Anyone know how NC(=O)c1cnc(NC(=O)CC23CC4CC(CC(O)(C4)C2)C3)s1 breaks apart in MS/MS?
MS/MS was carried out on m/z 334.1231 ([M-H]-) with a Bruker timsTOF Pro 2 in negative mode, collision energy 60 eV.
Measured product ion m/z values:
71.991 0.02, 97.994 0.05 = C3H2N2S-, 99.002 0.37 = C3H3N2S-
99.986 0.02, 114.997 0.08, 141.000 0.13
142.009 0.13 = C4H4N3OS-, 233.131 1.00, 264.107 0.03
334.125 0.04 = C16H20N3O3S-
